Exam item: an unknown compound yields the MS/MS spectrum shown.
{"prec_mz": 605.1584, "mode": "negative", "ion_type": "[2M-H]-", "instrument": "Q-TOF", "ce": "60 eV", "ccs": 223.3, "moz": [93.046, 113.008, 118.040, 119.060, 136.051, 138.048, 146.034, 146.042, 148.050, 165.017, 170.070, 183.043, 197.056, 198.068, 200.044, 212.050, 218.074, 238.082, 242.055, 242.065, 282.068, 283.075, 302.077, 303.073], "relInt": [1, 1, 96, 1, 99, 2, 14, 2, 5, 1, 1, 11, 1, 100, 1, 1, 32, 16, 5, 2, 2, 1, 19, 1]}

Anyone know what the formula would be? C12H12F3N3O3
Compound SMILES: Nc1ccncc1C(=O)N1CC(C(=O)O)C(C(F)(F)F)C1
Name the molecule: (3S,4S)-1-(4-aminopyridine-3-carbonyl)-4-(trifluoromethyl)pyrrolidine-3-carboxylic acid
